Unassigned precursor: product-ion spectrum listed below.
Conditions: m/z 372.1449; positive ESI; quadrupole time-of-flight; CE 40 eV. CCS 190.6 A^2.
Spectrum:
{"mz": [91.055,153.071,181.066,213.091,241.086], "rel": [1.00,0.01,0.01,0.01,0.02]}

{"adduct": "[M+H]+", "neutral_mass": "371.1369", "fragments": "91.055 C7H7+", "formula": "C20H21NO6", "smiles": "COc1cc(C(=O)N2CCOCC2C(=O)O)ccc1OCc1ccccc1"}
